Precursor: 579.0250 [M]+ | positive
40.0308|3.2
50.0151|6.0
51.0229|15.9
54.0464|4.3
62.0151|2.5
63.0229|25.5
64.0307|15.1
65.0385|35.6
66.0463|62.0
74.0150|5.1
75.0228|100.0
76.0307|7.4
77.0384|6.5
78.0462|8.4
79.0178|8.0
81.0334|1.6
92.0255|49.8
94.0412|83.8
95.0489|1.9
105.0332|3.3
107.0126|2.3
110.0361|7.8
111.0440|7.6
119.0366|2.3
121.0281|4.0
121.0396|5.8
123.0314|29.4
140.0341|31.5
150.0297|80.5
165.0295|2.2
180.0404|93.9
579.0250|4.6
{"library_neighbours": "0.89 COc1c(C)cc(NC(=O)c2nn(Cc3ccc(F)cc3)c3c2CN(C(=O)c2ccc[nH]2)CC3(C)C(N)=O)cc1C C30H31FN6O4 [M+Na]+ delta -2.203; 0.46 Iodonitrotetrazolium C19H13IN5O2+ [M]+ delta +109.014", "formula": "C20H15N6O11S2+", "fragments": "140.0341 C6H6NO3+, 123.0314 C6H5NO2+, 92.0255 C6H4O+, 78.0462 C6H6+, 75.0228 C6H3+", "diagnostic_ions": "77.0384 = phenyl", "groups": "methoxy, nitro, sulfonic acid, benzene ring", "smiles": "COc1cc([N+](=O)[O-])ccc1-[n+]1nc(-c2ccc(S(=O)(=O)O)cc2S(=O)(=O)O)nn1-c1ccc([N+](=O)[O-])cc1", "name": "WST-8", "instrument": "Orbitrap ID-X, MSn scans merged into one pseudo-MS2", "collision_energy": "stepped or merged NCE 20/30/40/60"}
